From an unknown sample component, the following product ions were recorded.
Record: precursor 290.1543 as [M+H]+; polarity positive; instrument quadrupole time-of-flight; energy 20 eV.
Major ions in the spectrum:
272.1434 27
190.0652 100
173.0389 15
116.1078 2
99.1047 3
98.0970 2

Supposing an [M+H]+ ion, M works out to 290.1543 - 1.0073 = 289.1470 Da.
Formula: C12H23N3O3S, +3.5 ppm, RDBE 3 (one of 19 candidates at 10 ppm).
Going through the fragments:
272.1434 C12H22N3O2S+, loss of water (H2O)
190.0652 C6H12N3O2S+, loss of C6H12O
173.0389 C6H9N2O2S+, loss of C6H15NO
Fragment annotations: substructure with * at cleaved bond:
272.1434 *C(CC)(CC)CNS(=O)(=O)c1c[nH]c(C(C)C)n1
190.0652 *NS(=O)(=O)c1c[nH]c(C(C)C)n1
173.0389 *S(=O)(=O)c1c[nH]c(C(C)C)n1
Verdict: CCC(O)(CC)CNS(=O)(=O)c1c[nH]c(C(C)C)n1 (formula C12H23N3O3S).
